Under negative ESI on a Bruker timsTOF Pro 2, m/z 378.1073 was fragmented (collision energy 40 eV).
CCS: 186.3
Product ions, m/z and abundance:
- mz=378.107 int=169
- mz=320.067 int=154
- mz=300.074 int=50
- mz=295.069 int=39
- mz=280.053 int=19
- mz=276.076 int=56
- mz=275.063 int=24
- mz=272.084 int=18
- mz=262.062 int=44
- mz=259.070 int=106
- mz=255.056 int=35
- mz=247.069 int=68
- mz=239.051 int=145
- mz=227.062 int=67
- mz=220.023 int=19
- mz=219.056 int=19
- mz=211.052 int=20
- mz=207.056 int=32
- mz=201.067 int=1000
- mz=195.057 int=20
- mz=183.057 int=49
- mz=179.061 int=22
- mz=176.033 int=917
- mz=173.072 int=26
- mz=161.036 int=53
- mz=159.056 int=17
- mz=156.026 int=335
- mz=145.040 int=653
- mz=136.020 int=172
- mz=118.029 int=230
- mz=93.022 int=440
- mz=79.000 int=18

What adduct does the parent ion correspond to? [M-H]-. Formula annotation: C18H16F3N3O3. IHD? 11. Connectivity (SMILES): O=C(Nc1ccccc1C(=O)NC1CC1)c1ccnc(OCC(F)(F)F)c1. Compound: N-[2-(cyclopropylcarbamoyl)phenyl]-2-(2,2,2-trifluoroethoxy)pyridine-4-carboxamide.
